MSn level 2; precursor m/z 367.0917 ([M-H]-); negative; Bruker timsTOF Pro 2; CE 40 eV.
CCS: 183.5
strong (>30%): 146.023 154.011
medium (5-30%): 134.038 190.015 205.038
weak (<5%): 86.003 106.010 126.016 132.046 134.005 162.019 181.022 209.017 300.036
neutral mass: 368.0984
precursor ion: C17H14F3N2O4-
fragments: 154.011 C7H2F2NO-; 146.023 C6H3F3N-; 134.038 C8H6O2-; 134.005 C7HFNO-; 106.010 C6HFN-
formula: C17H15F3N2O4
rdbe: 10
groups: amide; methoxy; benzene ring; aryl fluoride
smiles: COc1ccc(OC)c(C(=O)NCC(=O)Nc2ccc(F)c(F)c2F)c1
